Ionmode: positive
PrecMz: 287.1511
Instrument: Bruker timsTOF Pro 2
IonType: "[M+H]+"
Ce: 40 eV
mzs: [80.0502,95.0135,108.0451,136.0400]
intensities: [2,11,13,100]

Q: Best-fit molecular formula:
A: C15H18N4O2
Q: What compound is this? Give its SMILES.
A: c1(OC)ccc(C(=O)N2CCCC(c3ncc[nH]3)C2)cn1
